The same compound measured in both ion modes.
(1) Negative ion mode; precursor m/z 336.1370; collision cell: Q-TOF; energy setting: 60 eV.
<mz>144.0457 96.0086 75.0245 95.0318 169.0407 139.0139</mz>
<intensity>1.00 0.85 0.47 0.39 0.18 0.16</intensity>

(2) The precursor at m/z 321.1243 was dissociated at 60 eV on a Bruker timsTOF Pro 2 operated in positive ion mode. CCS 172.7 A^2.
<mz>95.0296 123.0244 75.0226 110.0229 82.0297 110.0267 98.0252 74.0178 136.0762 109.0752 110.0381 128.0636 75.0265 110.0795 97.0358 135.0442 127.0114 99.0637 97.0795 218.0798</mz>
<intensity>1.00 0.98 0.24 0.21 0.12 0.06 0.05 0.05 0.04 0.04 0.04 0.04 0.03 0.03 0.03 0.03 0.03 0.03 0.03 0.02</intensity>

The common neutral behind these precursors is 337.1443 from 336.1370 as [M-H]-, 337.1436 from 321.1243 as [M+H-NH3]+.
Based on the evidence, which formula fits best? C16H20FN3O4. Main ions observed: from the [M+H-NH3]+ precursor, 136.0762 C8H10NO+, 123.0244 C7H4FO+, 110.0229 C5H4NO2+, 95.0296 C6H4F+, 75.0226 C6H3+. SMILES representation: CCOC1CN(C(=O)C(CC(N)=O)NC(=O)c2ccccc2F)C1. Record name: 4-(3-ethoxyazetidin-1-yl)-3-[(2-fluorophenyl)formamido]-4-oxobutanamide.
